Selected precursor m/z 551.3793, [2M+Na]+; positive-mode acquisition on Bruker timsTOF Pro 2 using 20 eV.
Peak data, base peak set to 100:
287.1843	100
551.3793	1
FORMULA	C14H24N4O
PRECURSOR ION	C28H48N8NaO2+
